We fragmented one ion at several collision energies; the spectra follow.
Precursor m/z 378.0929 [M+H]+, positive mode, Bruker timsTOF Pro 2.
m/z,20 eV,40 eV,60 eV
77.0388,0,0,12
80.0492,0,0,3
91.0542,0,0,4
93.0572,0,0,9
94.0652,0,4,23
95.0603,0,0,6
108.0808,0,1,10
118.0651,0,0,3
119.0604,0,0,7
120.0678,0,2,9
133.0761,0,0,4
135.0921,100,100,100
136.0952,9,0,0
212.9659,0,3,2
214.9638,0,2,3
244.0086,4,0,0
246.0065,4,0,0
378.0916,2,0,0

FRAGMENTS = 135.0921 C8H11N2+, 94.0652 C6H8N+
FORMULA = C16H20BrN5O
SMILES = CN(C(=O)c1[nH]nc(C2CC2)c1Br)C1CCCc2c1cnn2C
NAME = 4-bromo-3-cyclopropyl-N-methyl-N-(1-methyl-4,5,6,7-tetrahydro-1H-indazol-4-yl)-1H-pyrazole-5-carboxamide
